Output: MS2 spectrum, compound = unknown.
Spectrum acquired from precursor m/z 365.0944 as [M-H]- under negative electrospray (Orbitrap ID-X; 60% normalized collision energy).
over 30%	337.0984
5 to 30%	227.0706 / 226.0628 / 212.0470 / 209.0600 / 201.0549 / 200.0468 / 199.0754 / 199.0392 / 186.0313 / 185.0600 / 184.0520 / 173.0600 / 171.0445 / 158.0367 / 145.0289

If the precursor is [M-H]-, then M = 365.0944 + 1.0073 = 366.1017 Da.
68 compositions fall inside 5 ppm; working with C22H19ClO3 (-1.6 ppm; RDBE 13).
Fragment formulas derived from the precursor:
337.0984 C21H18ClO2-, loss of carbon monoxide (CO)
212.0470 C13H8O3-, loss of C9H10Cl
199.0754 C13H11O2-, loss of C9H7ClO
186.0313 C11H6O3-, loss of C11H12Cl
184.0520 C12H8O2-, loss of C10H10ClO
173.0600 C11H9O2-, loss of C11H9ClO
171.0445 C11H7O2-, loss of C11H11ClO
Fragment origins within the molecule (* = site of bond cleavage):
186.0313 *C(*)C1=C(O)c2ccccc2C(=O)C1=O
Chemotaxonomic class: Benzenoids > Naphthalenes > Naphthoquinones
Identified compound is Atovaquone; C22H19ClO3; O=C1C(=O)c2ccccc2C(O)=C1C1CCC(c2ccc(Cl)cc2)CC1
